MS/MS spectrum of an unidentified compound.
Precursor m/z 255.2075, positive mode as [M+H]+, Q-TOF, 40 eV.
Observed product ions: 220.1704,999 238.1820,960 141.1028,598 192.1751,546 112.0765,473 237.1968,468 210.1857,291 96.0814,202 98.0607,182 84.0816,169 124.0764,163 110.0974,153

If [M+H]+ is correct, the neutral compound is 255.2075 - 1.0073 = 254.2002 Da.
Within 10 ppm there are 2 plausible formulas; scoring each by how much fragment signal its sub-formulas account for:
C14H26N2O2 +3.1 ppm, 81%
C7H23FN8O +9.2 ppm, 33%
No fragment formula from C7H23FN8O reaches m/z 192.1751, yet C14H26N2O2 explains it as C13H22N+.
Top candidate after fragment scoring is C14H26N2O2 at +3.1 ppm with RDBE 3.
What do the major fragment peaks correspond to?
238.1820 C14H24NO2+, loss of ammonia (H3N)
220.1704 C14H22NO+, loss of H5NO
192.1751 C13H22N+, loss of CH5NO2
141.1028 C7H13N2O+, loss of C7H14O
112.0765 C6H10NO+, loss of C8H17NO
Possible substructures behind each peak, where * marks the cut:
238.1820 *C(=O)C1CCN(CC(O)CC2CCCC2)CC1
220.1704 *C(=O)C1CCN(CC(*)CC2CCCC2)CC1
192.1751 *C1CCN(CC(*)CC2CCCC2)CC1
141.1028 *CN1CCC(C(N)=O)CC1
The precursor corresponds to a C14H26N2O2 species with structure NC(=O)C1CCN(CC(O)CC2CCCC2)CC1.
